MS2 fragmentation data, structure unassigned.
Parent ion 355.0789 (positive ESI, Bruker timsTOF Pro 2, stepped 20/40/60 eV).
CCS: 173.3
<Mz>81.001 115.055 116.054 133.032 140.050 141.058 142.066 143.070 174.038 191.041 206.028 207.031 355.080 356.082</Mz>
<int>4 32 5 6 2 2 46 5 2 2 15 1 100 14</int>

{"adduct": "[M+H]+", "precursor_ion": "C15H19N2O4S2+", "formula": "C15H18N2O4S2", "smiles": "Cc1cnc2c(S(=O)(=O)NCC3(S(C)(=O)=O)CC3)cccc2c1"}
